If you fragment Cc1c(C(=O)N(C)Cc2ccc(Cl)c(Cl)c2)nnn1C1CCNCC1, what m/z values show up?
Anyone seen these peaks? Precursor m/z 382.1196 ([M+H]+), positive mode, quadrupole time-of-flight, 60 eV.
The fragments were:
strong (>30%): 82.0658 [C5H8N+] 158.9770 [C7H5Cl2+]
medium (5-30%): 84.0812 [C5H10N+] 94.0660 108.0810 124.0762 130.0659 136.0765 150.0234 165.0334
weak (<5%): 80.0495 120.0809 [C8H10N+] 123.0003 [C7H4Cl+] 123.0918 129.0721 164.0266 [C9H7ClN+]
CCS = 183.0
